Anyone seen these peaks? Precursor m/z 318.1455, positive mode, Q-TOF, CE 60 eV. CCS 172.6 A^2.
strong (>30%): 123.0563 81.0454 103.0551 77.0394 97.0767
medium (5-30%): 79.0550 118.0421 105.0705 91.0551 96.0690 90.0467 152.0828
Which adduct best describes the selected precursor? [M+H]+
Deduce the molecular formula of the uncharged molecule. C16H19N3O4
Product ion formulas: 123.0563 C6H7N2O+; 103.0551 C8H7+; 81.0454 C4H5N2+
Hallmark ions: 91.0551 = benzyl/tropylium, 77.0394 = phenyl
SMILES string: COc1cc(C(=O)O)ccc1CCNC(=O)c1cc(C)nn1C
Library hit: 4-{2-[(1,3-dimethyl-1H-pyrazol-5-yl)formamido]ethyl}-3-methoxybenzoic acid
